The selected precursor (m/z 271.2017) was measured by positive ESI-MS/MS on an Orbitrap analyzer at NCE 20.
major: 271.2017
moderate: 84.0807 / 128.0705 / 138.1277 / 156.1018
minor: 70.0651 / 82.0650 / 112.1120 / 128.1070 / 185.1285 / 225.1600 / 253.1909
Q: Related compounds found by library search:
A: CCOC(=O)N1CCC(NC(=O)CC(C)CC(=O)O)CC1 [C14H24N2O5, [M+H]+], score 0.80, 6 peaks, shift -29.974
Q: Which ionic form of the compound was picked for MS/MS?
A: [M+H]+
Q: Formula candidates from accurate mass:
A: C14H26N2O3 (+0.3 ppm)
Q: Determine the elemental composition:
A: C14H26N2O3
Q: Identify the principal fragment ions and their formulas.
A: 156.1018 C8H14NO2+, 138.1277 C9H16N+, 128.0705 C6H10NO2+, 84.0807 C5H10N+
Q: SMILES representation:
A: CCOC(=O)N1CCC(NCC2CCCC2O)CC1
